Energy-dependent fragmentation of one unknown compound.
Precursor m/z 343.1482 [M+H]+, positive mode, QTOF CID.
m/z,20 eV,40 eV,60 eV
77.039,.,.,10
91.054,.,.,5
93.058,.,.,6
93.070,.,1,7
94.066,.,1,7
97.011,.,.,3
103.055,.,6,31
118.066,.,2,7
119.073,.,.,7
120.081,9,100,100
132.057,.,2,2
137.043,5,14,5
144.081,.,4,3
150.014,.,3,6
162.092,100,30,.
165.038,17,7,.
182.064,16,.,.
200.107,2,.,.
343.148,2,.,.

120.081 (C8H10N+) becomes the base peak at high energy, while 162.092 (C10H12NO+) holds that role at low energy.
1. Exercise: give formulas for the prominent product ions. 182.064 C9H12NOS+; 165.038 C9H9OS+; 162.092 C10H12NO+; 137.043 C8H9S+; 120.081 C8H10N+; 103.055 C8H7+; 77.039 C6H5+
2. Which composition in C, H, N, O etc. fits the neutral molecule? C19H22N2O2S
3. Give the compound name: N-[1-(3-acetamidophenyl)ethyl]-2-(5-methylthiophen-2-yl)cyclopropane-1-carboxamide
4. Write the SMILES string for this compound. CC(=O)Nc1cccc(C(C)NC(=O)C2CC2c2ccc(C)s2)c1
